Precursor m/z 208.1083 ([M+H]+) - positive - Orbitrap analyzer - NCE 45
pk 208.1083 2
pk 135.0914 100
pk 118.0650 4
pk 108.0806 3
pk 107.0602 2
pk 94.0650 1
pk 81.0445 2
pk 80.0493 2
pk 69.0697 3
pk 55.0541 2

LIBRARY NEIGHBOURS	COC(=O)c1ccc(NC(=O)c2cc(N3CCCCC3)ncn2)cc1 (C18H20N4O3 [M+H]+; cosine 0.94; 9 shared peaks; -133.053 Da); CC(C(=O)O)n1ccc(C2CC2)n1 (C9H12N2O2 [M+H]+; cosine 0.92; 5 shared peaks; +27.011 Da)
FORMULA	C10H13N3O2
SMILES	O=C(O)c1cc(N2CCCCC2)ncn1
